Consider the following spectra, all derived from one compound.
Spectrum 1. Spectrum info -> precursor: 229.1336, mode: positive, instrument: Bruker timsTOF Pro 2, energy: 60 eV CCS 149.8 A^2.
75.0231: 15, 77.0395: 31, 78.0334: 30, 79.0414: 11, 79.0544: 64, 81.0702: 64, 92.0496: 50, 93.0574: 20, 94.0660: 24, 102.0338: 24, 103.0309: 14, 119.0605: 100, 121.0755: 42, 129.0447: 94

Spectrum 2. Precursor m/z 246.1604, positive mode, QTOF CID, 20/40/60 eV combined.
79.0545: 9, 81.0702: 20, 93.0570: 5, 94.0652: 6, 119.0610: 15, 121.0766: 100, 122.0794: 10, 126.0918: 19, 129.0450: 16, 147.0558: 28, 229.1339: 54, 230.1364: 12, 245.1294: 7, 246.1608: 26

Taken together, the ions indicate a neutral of 245.1529 from 229.1336 as [M+H-NH3]+, 245.1531 from 246.1604 as [M+H]+.
- Predicted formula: C14H19N3O
- Assign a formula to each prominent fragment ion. from the [M+H-NH3]+ precursor, 129.0447 C8H5N2+, 119.0605 C7H7N2+, 92.0496 C6H6N+, 81.0702 C6H9+, 79.0544 C6H7+
- Best-matching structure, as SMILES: NC1CCCC(C(=O)N2CCc3ccncc32)C1
